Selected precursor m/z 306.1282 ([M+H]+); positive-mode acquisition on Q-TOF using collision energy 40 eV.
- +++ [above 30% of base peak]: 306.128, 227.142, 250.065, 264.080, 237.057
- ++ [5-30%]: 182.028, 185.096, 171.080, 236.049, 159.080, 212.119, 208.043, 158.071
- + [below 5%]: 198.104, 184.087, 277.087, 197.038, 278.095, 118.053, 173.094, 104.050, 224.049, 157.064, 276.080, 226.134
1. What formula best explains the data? C15H19N3O2S
2. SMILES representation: CC1(C)CCc2nnc(-c3cccc(S(C)(=O)=O)c3)n2C1
